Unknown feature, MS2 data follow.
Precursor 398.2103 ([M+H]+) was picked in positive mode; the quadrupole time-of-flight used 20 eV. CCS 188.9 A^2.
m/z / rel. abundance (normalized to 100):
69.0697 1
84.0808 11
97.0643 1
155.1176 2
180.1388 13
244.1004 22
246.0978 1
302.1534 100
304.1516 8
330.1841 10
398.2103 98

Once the [M+H]+ adduct is accounted for, M = 398.2103 - 1.0073 = 397.2030 Da.
A 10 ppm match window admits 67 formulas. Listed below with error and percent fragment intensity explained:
C17H33F2N3OS2 -0.7 ppm, 100%
C19H31N3O4S -1.3 ppm, 100%
C16H29F2N3O6 +1.5 ppm, 100%
C12H31N9O2S2 -3.0 ppm, 100%
Fragments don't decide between C19H31N3O4S and C16H29F2N3O6 here. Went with C19H31N3O4S (-1.3 ppm, RDBE 6).
Identify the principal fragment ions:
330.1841 C15H28N3O3S+, loss of C4H4O
302.1534 C13H24N3O3S+, loss of C6H8O
244.1004 C11H18NO3S+, loss of C8H14N2O
180.1388 C11H18NO+, loss of C8H14N2O3S
84.0808 C5H10N+, loss of C14H22N2O4S; tetrahydropyridinium (piperidine type)
Output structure O=C(C1CC1)N1CCN(S(=O)(=O)C2CCCN(C(=O)C3CCCC3)C2)CC1, formula C19H31N3O4S.
